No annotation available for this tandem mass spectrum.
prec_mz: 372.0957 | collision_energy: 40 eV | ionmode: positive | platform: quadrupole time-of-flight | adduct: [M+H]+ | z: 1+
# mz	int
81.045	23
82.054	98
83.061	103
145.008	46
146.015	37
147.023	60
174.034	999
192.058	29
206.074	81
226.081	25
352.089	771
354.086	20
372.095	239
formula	C16H19ClFN3O2S
smiles	Cn1cnc(S(=O)(=O)N2CCC(F)(Cc3ccc(Cl)cc3)CC2)c1
name	4-[(4-chlorophenyl)methyl]-4-fluoro-1-[(1-methyl-1H-imidazol-4-yl)sulfonyl]piperidine
